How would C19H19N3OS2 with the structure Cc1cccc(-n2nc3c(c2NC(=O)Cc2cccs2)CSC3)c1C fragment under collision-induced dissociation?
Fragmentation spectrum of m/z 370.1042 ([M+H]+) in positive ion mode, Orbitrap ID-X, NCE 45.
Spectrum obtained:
97.0104	57	C5H5S+
159.0915	20
160.0994	14
173.1074	87
196.0995	11	C13H12N2+
199.0865	13
200.1182	18	C12H14N3+
212.1182	9	C13H14N3+
213.1259	8	C13H15N3+
226.0976	10	C13H12N3O+
229.0795	28	C13H13N2S+
239.1054	11	C14H13N3O+
244.0903	8	C13H14N3S+
246.1059	49	C13H16N3S+
257.0618	5	C13H11N3OS+
272.0854	100	C14H14N3OS+
290.1290	12
291.1371	14
324.1169	5	C18H18N3OS+
370.1035	10	C19H20N3OS2+
